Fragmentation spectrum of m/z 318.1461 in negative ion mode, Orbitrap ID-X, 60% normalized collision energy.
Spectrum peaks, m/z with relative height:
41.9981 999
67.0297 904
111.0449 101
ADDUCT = [M-H]-
NEUTRAL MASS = 319.1532
FORMULA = C16H21N3O4
PRECURSOR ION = C16H20N3O4-
FRAGMENTS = 111.0449 C6H7O2-; 67.0297 C3H3N2-; 41.9981 CNO-
GROUPS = amide, alcohol, methoxy, furan, imidazole
SMILES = COCc1ccc(C(=O)NC2CC(Cn3ccnc3)CC2O)o1
